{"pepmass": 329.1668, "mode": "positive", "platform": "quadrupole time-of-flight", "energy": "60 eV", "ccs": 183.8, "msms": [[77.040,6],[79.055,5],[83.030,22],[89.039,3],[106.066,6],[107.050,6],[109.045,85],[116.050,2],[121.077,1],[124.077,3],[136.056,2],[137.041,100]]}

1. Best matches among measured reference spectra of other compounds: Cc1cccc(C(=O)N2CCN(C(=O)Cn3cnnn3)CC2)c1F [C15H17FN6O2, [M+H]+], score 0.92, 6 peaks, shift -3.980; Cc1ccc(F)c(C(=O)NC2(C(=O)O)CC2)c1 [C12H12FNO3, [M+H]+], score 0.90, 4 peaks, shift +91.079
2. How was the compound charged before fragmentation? [M+H]+
3. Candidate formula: C19H21FN2O2
4. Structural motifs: amide, benzene ring, aryl fluoride
5. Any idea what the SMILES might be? CCCC(=O)Nc1cccc(NC(=O)c2cccc(C)c2F)c1C
6. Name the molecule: N-(3-butanamido-2-methylphenyl)-2-fluoro-3-methylbenzamide
